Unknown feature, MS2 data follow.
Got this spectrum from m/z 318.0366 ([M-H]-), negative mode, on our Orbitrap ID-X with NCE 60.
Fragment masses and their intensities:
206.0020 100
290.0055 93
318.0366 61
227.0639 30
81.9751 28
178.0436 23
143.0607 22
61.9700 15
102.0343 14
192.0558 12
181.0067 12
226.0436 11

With [M-H]- as the ion type, we get M = 318.0366 + 1.0073 = 319.0439.
35 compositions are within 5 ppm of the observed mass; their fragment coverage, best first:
C14H13N3O2S2 -3.3 ppm, 100%
C13H15ClFNO3S -2.0 ppm, 90%
C14H10F5NS -4.8 ppm, 68%
C14H10FN3O3S +3.7 ppm, 66%
Most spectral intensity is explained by C14H13N3O2S2; it sits at -3.3 ppm with RDBE 10.
Sub-formulas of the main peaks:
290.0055 C12H8N3O2S2-, loss of ethylene (C2H4)
227.0639 C13H11N2S-, loss of CHNO2S
181.0067 C7H5N2O2S-, loss of C7H7NS
178.0436 C8H8N3S-, loss of C6H4O2S
102.0343 C7H4N-, loss of C7H8N2O2S2
81.9751 C3NS-, loss of C11H12N2O2S
61.9700 NOS-, loss of C14H12N2OS
Explained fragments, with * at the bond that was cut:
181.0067 *NC1=NS(=O)(=O)c2ccccc21
178.0436 *N=C(*)Nc1nc2c(s1)CCCC2
Match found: C14H13N3O2S2 / O=S1(=O)N=C(Nc2nc3c(s2)CCCC3)c2ccccc21
